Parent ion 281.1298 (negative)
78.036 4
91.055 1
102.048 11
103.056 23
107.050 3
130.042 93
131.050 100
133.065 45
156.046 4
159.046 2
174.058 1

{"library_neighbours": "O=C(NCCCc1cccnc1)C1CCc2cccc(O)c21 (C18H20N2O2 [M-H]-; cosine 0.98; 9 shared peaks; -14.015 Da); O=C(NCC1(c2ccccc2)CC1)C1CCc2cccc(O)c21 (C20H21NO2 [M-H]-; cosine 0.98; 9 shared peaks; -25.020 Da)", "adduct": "[M-H]-", "formula": "C17H18N2O2", "groups": "amide, phenol, benzene ring, pyridine", "smiles": "CC(NC(=O)C1CCc2cccc(O)c21)c1ccncc1", "instrument": "Bruker timsTOF Pro 2", "collision_energy": "60 eV", "ccs": "166.1"}
